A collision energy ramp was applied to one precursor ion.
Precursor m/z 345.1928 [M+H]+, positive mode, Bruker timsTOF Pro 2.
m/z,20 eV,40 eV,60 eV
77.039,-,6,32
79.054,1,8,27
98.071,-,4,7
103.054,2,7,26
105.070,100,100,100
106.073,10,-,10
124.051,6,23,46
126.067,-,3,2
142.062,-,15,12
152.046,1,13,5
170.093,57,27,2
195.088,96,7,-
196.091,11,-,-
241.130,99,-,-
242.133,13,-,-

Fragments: 241.130 C10H17N4O3+, 195.088 C8H11N4O2+, 170.093 C7H12N3O2+, 152.046 C6H6N3O2+, 142.062 C5H8N3O2+, 124.051 C5H6N3O+, 105.070 C8H9+, 103.054 C8H7+
Formula: C18H24N4O3
Smiles: CCOC(=O)c1cnn(C)c1NC(=O)CN(C)C(C)c1ccccc1
Name: ethyl 1-methyl-5-{2-[methyl(1-phenylethyl)amino]acetamido}-1H-pyrazole-4-carboxylate
